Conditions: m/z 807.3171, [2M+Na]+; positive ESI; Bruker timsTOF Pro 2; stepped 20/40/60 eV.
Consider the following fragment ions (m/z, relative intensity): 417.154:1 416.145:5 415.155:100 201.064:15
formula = C22H21FN4O2
rdbe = 14
name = 3-acetamido-N-[1-(2-fluorophenyl)-4,5,6,7-tetrahydro-1H-indazol-4-yl]benzamide
smiles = CC(=O)Nc1cccc(C(=O)NC2CCCc3c2cnn3-c2ccccc2F)c1
